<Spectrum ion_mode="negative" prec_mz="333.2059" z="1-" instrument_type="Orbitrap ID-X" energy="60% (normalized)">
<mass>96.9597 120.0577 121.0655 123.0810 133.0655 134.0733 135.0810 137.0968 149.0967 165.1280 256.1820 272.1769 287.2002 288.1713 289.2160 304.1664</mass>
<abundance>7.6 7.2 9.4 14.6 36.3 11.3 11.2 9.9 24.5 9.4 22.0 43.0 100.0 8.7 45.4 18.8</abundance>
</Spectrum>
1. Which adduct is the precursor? [M-H]-
2. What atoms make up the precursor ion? C20H29O4-
3. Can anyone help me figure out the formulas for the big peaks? 289.2160 C19H29O2-, 287.2002 C19H27O2-, 272.1769 C18H24O2-
4. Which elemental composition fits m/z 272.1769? C18H24O2-
5. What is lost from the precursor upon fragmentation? CO2 (carbon dioxide) to 289.2160, CH2O2 (formic acid (or H2O + CO)) to 287.2002
6. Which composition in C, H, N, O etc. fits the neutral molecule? C20H30O4
7. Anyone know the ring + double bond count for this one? 6
8. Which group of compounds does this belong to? Organoheterocyclic compounds > Naphthofurans
9. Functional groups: lactone; alcohol
10. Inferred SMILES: CC1C2=CC(=O)OC2(O)CC2C1CCC1C(C)(C)CCC(O)C21C
